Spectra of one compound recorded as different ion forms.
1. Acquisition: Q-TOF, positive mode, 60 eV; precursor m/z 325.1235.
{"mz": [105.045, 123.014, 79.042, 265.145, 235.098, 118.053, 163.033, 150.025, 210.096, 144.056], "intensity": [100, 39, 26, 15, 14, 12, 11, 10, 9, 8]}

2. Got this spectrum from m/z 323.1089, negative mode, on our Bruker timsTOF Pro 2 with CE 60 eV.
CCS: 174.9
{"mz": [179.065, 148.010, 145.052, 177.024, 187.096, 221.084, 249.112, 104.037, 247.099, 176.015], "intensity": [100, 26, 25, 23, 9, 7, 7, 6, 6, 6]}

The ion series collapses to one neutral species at 324.1162 from 325.1235 as [M+H]+, 324.1162 from 323.1089 as [M-H]-.
Question: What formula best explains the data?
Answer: C16H16N6S
Question: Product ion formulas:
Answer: from the [M+H]+ precursor, 163.033 C8H7N2S+, 123.014 C6H5NS+, 118.053 C7H6N2+, 105.045 C6H5N2+, 79.042 C5H5N+
Question: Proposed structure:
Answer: c1cc(-c2nnc(Sc3ncnc4c3CCCCC4)[nH]2)ccn1
